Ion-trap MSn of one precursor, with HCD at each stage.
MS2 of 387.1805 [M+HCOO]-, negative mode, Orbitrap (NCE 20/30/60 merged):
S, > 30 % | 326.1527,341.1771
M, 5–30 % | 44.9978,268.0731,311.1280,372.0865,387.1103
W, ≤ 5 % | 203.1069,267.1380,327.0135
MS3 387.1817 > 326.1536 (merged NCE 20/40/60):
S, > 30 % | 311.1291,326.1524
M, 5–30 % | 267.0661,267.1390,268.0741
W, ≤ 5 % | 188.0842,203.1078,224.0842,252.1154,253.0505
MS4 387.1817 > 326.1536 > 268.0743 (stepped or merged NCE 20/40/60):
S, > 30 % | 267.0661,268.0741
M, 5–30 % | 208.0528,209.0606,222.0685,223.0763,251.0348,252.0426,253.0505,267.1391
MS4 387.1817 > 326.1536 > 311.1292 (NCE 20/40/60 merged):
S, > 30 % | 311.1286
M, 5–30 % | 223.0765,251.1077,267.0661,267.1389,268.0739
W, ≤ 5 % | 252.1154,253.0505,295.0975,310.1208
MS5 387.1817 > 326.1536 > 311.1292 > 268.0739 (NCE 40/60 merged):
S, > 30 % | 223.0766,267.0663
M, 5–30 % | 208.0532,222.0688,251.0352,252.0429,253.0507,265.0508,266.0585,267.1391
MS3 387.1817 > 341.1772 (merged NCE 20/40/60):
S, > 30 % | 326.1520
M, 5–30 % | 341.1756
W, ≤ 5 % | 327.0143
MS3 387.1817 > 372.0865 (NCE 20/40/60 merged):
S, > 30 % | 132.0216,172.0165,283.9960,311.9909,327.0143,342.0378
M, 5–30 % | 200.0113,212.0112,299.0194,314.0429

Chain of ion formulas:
C22H27O6- -(C2H5O2)-> C20H22O4- -(C4H10)-> C16H12O4-
C22H27O6- -(C2H5O2)-> C20H22O4- -(CH3)-> C19H19O4- -(C3H7)-> C16H12O4-
C22H27O6- -(CH2O2)-> C21H25O4-
1. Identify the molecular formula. C21H26O4
2. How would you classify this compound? Steroids and steroid derivatives
3. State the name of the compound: Neotriptophenolide
4. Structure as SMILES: COc1c(C(C)C)cc(O)c2c1CCC1C3=C(CCC21C)C(=O)OC3
5. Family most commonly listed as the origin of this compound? Celastraceae
